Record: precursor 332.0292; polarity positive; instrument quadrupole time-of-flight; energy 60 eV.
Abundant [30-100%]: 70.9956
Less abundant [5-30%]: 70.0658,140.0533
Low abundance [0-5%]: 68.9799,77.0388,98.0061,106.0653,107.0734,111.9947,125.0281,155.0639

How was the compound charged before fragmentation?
[M+H]+
Best-fit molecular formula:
C12H14ClN3O2S2
Compound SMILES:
CC(C)c1nc(CNS(=O)(=O)c2cncc(Cl)c2)cs1
Best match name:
5-chloro-N-{[2-(propan-2-yl)-1,3-thiazol-4-yl]methyl}pyridine-3-sulfonamide
